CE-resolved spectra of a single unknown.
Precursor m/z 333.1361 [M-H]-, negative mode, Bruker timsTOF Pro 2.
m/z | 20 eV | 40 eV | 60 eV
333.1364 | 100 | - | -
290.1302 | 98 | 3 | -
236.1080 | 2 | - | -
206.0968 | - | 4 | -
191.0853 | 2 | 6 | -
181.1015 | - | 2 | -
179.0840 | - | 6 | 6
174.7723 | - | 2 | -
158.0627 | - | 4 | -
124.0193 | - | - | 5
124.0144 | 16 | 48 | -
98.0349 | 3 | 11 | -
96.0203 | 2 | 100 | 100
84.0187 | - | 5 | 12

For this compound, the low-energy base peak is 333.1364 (C19H17N4O2-) and the high-energy base peak is 96.0203 (C3H2N3O-).
Assign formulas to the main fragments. 124.0144 C4H2N3O2-, 98.0349 C3H4N3O-, 96.0203 C3H2N3O-, 84.0187 C2H2N3O-
State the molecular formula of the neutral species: C19H18N4O2
Elucidated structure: O=C(Cn1cn[nH]c1=O)N1Cc2ccccc2C(c2ccccc2)C1
Can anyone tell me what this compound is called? 4-[2-oxo-2-(4-phenyl-1,2,3,4-tetrahydroisoquinolin-2-yl)ethyl]-4,5-dihydro-1H-1,2,4-triazol-5-one
